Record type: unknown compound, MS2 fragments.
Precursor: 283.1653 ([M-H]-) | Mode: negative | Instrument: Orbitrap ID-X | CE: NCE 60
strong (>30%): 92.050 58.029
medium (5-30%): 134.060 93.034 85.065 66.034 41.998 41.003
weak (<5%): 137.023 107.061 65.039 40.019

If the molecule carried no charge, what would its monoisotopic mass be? 284.1736. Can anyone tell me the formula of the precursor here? C14H23N2O4-. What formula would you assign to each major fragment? 92.050 C6H6N-; 85.065 C5H9O-; 66.034 C4H4N-; 58.029 C2H4NO-; 41.998 CNO-. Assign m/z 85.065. C5H9O-. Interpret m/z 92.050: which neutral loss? C8H17NO4. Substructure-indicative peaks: 41.998 = cyanate. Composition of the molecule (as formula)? C14H24N2O4. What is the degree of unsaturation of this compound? 4. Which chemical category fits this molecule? Carboxylic acids and derivatives / Amino acids, peptides, and analogues. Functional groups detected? carboxylic acid; amide; primary amine. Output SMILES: CCC(CC)OC1C=C(C(=O)O)CC(N)C1NC(C)=O. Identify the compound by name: Oseltamivir acid.
